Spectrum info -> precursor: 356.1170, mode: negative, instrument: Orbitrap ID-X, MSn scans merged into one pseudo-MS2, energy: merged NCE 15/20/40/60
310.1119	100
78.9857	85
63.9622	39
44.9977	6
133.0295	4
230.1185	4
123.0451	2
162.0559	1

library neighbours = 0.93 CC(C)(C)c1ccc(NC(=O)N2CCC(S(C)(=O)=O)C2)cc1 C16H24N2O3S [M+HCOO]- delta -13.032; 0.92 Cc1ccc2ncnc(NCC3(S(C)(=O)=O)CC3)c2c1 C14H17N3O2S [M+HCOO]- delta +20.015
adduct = [M+HCOO]-
formula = C15H21NO4S
smiles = c1cc(CC(=O)N2CCCC(S(C)(=O)=O)CC2)ccc1O
